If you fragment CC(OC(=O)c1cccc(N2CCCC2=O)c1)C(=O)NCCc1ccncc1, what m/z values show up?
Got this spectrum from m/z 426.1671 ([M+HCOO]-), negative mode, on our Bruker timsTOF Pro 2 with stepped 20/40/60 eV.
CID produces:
| Mass | I(rel) % |
| --- | --- |
| 92.0504 | 6 |
| 160.0761 | 45 |
| 204.0671 | 100 |
| 275.1023 | 18 |
| 275.1078 | 5 |
| 308.1410 | 5 |
| 380.1643 | 44 |
| 381.1627 | 5 |
